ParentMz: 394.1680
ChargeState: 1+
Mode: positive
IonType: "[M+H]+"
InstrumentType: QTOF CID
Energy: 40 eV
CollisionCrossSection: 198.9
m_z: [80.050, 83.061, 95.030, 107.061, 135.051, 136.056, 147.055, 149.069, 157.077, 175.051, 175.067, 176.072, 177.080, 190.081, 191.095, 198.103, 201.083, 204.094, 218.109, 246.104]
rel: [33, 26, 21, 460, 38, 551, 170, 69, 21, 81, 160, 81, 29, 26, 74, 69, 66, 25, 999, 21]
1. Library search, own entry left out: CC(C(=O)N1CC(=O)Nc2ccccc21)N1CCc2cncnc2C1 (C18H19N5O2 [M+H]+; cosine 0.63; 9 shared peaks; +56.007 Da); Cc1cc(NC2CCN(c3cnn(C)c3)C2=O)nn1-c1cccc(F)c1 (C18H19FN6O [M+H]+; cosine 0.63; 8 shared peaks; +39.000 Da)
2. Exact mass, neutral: 393.1601
3. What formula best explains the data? C21H20FN5O2
4. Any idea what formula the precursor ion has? C21H21FN5O2+
5. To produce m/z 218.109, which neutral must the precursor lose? C9H8N2O2
6. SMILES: COc1ccc(-c2noc(C(C)Nc3cnn(-c4ccccc4F)c3C)n2)cc1
7. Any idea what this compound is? 1-(2-fluorophenyl)-N-{1-[3-(4-methoxyphenyl)-1,2,4-oxadiazol-5-yl]ethyl}-5-methyl-1H-pyrazol-4-amine
